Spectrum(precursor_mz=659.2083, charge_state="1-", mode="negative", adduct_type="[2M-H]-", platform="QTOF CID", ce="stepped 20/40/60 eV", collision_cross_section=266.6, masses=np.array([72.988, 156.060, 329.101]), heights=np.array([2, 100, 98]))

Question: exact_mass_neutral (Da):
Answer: 330.1074
Question: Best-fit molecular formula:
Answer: C12H16F2N6OS
Question: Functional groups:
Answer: urea; pyrazole
Question: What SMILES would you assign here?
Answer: C(F)(F)Cn1cc(NC(=O)Nc2nnc(CC(C)C)s2)cn1
